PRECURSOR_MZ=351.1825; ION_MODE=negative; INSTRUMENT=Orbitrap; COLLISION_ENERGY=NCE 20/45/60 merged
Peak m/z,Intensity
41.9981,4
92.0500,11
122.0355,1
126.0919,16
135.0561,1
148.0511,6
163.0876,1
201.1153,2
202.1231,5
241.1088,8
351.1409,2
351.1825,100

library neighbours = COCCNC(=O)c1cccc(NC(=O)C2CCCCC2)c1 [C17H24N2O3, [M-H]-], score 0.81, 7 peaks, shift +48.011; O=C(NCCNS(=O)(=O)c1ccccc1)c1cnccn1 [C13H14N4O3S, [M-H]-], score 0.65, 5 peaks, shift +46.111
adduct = [M-H]-
candidate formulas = C12H25F5N4O2 (0.0 ppm), C20H24N4O2 (-0.4 ppm), C10H22F2N10O2 (+0.7 ppm), C19H28O6 (+3.4 ppm); 19 CHNOPSFCl formulas within 5 ppm
formula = C20H24N4O2
fragments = 241.1088 C13H13N4O-; 202.1231 C13H16NO-; 148.0511 C7H6N3O-; 126.0919 C7H12NO-; 92.0500 C6H6N-
diagnostic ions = 41.9981 = cyanate
smiles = c1(C(=O)Nc2cc3n(n2)CCC3)cccc(NC(=O)C2CCCCC2)c1
name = 3-cyclohexaneamido-N-{4H,5H,6H-pyrrolo[1,2-b]pyrazol-2-yl}benzamide
